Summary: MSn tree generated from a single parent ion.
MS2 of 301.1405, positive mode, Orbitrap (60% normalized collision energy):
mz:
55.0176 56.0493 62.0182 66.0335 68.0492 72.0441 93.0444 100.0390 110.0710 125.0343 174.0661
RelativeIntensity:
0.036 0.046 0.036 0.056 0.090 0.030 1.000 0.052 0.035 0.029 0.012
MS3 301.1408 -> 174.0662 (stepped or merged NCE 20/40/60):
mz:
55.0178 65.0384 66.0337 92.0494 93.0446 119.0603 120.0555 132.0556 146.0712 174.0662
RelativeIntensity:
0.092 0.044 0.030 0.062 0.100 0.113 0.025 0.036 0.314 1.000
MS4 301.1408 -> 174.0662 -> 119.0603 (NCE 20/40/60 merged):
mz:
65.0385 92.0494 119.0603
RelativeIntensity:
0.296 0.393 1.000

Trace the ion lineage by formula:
C14H17N6O2+ -(C5H9N3O)-> C9H8N3O+ -(C2HNO)-> C7H7N2+
Q: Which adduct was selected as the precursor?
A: [M+H]+
Q: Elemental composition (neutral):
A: C14H16N6O2
Q: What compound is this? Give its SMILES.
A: O=C(CCC(=O)NN=Cc1ccc[nH]1)NN=Cc1ccc[nH]1
